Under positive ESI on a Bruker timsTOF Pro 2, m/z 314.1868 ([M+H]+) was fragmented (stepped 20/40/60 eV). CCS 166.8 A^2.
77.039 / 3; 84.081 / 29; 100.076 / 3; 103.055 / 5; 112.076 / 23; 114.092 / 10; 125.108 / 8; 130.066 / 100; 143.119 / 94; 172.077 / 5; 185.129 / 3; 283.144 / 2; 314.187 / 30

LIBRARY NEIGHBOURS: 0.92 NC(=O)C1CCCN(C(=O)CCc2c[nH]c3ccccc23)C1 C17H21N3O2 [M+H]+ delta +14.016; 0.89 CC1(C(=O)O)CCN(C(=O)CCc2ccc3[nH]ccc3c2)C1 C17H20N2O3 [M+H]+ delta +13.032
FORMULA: C18H23N3O2
FRAGMENTS: 172.077 C11H10NO+, 143.119 C7H15N2O+, 130.066 C9H8N+, 125.108 C7H13N2+, 114.092 C6H12NO+, 112.076 C6H10NO+, 84.081 C5H10N+
SMILES: C1CCN(C(=O)CCc2c[nH]c3ccccc23)CC1C(=O)NC
